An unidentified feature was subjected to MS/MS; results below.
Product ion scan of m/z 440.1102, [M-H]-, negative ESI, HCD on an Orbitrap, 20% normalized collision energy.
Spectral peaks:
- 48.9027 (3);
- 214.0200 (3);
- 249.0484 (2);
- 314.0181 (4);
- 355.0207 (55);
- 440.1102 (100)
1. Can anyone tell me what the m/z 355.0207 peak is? C17H11N2O3S2-
2. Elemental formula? C22H23N3O3S2
3. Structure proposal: O=C(CSc1nc(-c2ccccc2)[nH]c1S(=O)(=O)c1ccccc1)N1CCCCC1
